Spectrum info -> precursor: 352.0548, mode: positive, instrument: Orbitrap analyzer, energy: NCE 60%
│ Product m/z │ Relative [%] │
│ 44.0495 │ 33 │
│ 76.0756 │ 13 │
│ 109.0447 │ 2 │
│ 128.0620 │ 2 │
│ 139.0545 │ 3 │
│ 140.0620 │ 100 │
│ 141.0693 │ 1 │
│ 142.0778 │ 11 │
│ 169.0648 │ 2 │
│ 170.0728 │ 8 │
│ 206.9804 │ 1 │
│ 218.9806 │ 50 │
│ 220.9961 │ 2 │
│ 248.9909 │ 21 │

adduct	[M+H]+
neutral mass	351.0470
fragments	218.9806 C11H8Br+, 140.0620 C11H8+, 44.0495 C2H6N+
formula	C16H18BrNO3
class	Naphthalenes
smiles	COCCNC(=O)Cc1c(OC)ccc2cc(Br)ccc12
